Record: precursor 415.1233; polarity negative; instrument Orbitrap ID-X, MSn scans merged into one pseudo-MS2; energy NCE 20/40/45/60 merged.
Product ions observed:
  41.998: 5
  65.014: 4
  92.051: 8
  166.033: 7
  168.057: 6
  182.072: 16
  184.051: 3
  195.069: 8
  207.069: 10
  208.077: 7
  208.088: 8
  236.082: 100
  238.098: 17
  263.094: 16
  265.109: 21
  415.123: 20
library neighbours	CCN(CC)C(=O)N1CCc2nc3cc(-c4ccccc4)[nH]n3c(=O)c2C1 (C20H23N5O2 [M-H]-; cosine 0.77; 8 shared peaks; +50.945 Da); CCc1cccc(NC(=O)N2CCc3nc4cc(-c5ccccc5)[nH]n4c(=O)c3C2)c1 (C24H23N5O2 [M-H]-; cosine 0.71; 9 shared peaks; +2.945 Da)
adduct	[M-H]-
formula	C23H20N4O2S
fragments	265.109 C15H13N4O-, 238.098 C14H12N3O-, 236.082 C14H10N3O-
smiles	c1cccc(-c2cc3nc4c(c(=O)n3[nH]2)CN(C(=O)CSc2ccccc2)CC4)c1
